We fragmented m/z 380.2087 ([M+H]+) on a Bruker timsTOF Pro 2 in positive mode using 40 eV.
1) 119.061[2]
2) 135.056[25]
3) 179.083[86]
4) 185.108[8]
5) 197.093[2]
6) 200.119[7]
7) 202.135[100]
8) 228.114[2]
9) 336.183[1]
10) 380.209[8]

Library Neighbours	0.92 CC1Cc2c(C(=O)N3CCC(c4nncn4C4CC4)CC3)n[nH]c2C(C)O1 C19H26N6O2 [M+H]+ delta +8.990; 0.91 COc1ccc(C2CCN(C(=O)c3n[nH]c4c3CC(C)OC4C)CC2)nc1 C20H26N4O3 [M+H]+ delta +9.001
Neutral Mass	379.2008
Candidate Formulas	C13H27ClFN9O (+0.8 ppm), C21H25N5O2 (+1.6 ppm), C18H31F2NO3S (+5.7 ppm), C15H29F4NO5 (+8.5 ppm); 43 CHNOPSFCl formulas within 10 ppm
Formula	C21H25N5O2
Fragments	202.135 C12H16N3+, 179.083 C9H11N2O2+, 135.056 C7H7N2O+
Smiles	CC1Cc2c(C(=O)N3CCC(c4nc5ccccc5[nH]4)CC3)n[nH]c2C(C)O1
